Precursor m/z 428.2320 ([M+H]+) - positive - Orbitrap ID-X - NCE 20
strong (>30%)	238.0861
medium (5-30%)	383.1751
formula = C27H29N3O2
class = Anilides
name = Mozavaptan
smiles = Cc1ccccc1C(=O)Nc1ccc(C(=O)N2CCCC(N(C)C)c3ccccc32)cc1
